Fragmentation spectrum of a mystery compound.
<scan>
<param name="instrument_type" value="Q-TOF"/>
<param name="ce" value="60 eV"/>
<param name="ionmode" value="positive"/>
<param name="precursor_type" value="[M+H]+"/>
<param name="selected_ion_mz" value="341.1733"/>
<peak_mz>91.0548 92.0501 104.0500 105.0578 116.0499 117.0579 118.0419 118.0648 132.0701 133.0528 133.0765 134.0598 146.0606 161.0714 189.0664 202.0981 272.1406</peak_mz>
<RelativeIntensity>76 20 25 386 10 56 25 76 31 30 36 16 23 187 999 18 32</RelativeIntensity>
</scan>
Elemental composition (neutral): C17H20N6O2. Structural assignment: O=C1NCCN1c1ccc(C(=O)N2CCCC2Cn2ccnn2)cc1.
